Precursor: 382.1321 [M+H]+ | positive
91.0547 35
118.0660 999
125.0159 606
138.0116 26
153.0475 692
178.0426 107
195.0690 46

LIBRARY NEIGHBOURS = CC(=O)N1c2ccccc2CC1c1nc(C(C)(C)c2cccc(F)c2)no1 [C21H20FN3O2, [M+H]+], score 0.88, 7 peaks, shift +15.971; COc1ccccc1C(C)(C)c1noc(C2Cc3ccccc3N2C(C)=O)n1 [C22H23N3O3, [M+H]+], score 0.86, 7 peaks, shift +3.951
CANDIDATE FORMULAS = C21H20ClN3O2 (+1.1 ppm), C11H20FN7O5S (+4.6 ppm), C14H16F5N5O2 (+6.3 ppm); 118 CHNOPSFCl formulas within 10 ppm
FORMULA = C21H20ClN3O2
NAME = 1-[(2S)-2-{3-[2-(4-chlorophenyl)propan-2-yl]-1,2,4-oxadiazol-5-yl}-2,3-dihydro-1H-indol-1-yl]ethan-1-one
SMILES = CC(=O)N1c2ccccc2CC1c1nc(C(C)(C)c2ccc(Cl)cc2)no1
INSTRUMENT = Bruker timsTOF Pro 2
COLLISION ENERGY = 40 eV
CCS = 187.3
